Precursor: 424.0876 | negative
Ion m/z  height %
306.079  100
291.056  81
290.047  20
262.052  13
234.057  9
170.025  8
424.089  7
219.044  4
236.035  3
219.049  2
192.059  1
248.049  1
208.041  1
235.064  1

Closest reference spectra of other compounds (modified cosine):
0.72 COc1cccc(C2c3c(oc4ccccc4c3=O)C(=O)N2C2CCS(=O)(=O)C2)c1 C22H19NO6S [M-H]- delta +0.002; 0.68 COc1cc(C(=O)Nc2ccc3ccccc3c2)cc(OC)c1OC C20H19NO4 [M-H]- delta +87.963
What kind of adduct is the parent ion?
[M-H]-
What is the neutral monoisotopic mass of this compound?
425.0933
Predicted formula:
C22H19NO6S
Peak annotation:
291.056 C14H13NO4S-; 290.047 C17H8NO4-; 262.052 C16H8NO3-; 234.057 C15H8NO2-; 170.025 C10H4NO2-
Resolved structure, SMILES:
COc1ccc(C2c3c(oc4ccccc4c3=O)C(=O)N2C2CCS(=O)(=O)C2)cc1
Instrument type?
Bruker timsTOF Pro 2
CE:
stepped 20/40/60 eV
Collision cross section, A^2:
203.8
